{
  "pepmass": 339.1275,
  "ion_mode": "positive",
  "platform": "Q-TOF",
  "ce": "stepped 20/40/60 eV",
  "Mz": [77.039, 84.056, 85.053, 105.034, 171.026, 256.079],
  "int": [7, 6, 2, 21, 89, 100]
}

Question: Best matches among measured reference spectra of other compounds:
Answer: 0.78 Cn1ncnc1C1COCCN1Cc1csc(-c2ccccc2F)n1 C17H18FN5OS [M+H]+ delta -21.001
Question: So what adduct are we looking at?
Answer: [M+H]+
Question: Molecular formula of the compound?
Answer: C15H16F2N4O3
Question: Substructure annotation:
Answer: tertiary amine, benzene ring, morpholine
Question: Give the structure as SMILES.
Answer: Cn1ncnc1C1COCCN1Cc1cccc2c1OC(F)(F)O2
